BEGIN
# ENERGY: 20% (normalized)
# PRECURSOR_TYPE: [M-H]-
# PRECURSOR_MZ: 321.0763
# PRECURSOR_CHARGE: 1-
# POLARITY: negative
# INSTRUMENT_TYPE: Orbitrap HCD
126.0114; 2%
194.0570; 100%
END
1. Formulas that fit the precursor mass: C14H15ClN4O3 (+1.0 ppm), C13H7FN10 (-1.1 ppm), C13H20Cl2N2O3 (-4.7 ppm); 43 CHNOPSFCl formulas within 5 ppm
2. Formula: C14H15ClN4O3
3. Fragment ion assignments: 194.0570 C8H8N3O3-
4. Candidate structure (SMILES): COCc1cc(=O)n(CC(=O)Nc2ccc(Cl)cc2)c(N)n1
5. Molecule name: 2-[2-AMINO-4-(METHOXYMETHYL)-6-OXO-1,6-DIHYDROPYRIMIDIN-1-YL]-N-(4-CHLOROPHENYL)ACETAMIDE
